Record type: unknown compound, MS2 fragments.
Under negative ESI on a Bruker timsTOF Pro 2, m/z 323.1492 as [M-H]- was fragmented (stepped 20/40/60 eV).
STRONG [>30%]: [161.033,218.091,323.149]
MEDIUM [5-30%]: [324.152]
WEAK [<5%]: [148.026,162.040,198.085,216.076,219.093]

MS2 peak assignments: 218.091 C9H11F3N3-; 161.033 C6H4F3N2-; 148.026 C5H3F3N2-. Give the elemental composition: C16H19F3N4. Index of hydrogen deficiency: 8. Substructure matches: tertiary amine; pyridine; piperidine; imidazole; trifluoromethyl. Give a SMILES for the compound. Cc1cccnc1CN1CCCC(c2ncc(C(F)(F)F)[nH]2)C1.
